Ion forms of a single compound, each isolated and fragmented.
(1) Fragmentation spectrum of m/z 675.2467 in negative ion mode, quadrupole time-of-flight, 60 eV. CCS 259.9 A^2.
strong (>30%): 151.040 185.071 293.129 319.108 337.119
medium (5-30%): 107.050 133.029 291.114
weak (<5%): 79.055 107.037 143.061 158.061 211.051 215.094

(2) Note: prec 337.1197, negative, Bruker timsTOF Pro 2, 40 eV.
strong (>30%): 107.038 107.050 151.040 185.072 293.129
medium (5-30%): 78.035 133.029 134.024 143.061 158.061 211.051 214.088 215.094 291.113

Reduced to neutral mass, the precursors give 338.1270 from 675.2467 as [2M-H]-, 338.1270 from 337.1197 as [M-H]-.
Formula:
C19H18N2O4
Formula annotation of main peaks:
from the [M-H]- precursor, 293.129 C18H17N2O2-, 185.072 C11H9N2O-, 151.040 C8H7O3-, 107.050 C7H7O-, 107.038 C6H5NO-
Compound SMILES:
O=C(O)C1CC=CCC1C(=O)Nc1ccc(Oc2ccncc2)cc1
Substance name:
6-{[4-(pyridin-4-yloxy)phenyl]carbamoyl}cyclohex-3-ene-1-carboxylic acid
